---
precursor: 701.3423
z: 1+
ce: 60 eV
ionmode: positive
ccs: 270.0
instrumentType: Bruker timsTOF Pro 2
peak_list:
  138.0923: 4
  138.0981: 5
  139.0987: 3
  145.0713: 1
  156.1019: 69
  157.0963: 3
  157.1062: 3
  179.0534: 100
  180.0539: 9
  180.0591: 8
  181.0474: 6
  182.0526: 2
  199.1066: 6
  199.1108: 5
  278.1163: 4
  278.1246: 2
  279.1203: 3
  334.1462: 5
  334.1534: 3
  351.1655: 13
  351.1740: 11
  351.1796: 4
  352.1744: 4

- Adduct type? [2M+H]+
- Proposed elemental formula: C18H26N2O3S
- Substructures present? amide; thiophene
- Structure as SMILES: CC1CCc2c(C(=O)NCC3CCC(C(=O)N(C)C)O3)csc2C1
- Name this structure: N,N-dimethyl-5-{[(6-methyl-4,5,6,7-tetrahydro-1-benzothiophen-3-yl)formamido]methyl}oxolane-2-carboxamide
